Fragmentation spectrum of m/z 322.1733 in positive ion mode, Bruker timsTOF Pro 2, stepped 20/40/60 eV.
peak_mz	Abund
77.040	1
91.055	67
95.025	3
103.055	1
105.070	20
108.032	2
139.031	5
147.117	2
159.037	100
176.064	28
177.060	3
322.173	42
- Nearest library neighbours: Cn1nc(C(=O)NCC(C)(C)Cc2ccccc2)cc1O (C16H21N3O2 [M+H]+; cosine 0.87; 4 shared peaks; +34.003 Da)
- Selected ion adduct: [M+H]+
- What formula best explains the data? C17H21F2N3O
- Predicted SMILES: c1cc(C(=O)NCC(c2ccccc2)C(C)C)nn1CC(F)F
